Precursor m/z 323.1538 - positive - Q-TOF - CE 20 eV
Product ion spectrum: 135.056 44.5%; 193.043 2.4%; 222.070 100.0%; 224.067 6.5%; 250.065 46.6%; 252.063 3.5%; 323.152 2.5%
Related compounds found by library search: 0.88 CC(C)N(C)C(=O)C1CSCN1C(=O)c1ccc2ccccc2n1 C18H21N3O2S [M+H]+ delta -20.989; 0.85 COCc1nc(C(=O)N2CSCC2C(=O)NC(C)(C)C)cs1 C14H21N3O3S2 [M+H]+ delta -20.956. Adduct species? [M+H]+. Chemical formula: C15H22N4O2S. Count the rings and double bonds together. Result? 7. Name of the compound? N-tert-butyl-3-(5-cyclopropyl-1H-pyrazole-3-carbonyl)-1,3-thiazolidine-4-carboxamide. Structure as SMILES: CC(C)(C)NC(=O)C1CSCN1C(=O)c1cc(C2CC2)[nH]n1.
